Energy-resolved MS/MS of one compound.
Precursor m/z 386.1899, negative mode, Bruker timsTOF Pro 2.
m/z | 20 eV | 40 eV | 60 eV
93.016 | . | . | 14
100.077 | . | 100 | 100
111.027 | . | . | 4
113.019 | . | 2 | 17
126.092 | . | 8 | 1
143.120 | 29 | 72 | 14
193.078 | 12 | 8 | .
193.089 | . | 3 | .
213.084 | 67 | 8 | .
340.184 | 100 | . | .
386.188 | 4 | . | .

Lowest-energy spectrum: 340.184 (C17H24F2N3O2-) on top. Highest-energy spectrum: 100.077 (C5H10NO-) on top.
Question: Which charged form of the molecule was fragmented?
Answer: [M+HCOO]-
Question: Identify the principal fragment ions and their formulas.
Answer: 340.184 C17H24F2N3O2-; 213.084 C10H11F2N2O-; 193.078 C10H10FN2O-; 143.120 C7H15N2O-; 113.019 C6H3F2-; 100.077 C5H10NO-
Question: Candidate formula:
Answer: C17H25F2N3O2
Question: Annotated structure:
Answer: CCC(NC(=O)NC(C)CC(=O)NC(C)C)c1cc(F)ccc1F
